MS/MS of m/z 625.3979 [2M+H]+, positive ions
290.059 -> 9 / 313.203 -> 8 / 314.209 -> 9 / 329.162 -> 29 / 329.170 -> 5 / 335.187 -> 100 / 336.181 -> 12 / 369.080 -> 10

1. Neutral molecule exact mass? 312.1950
2. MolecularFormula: C18H24N4O
3. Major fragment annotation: 313.203 C18H25N4O+
4. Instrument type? Bruker timsTOF Pro 2
5. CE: 40 eV
6. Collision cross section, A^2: 243.4
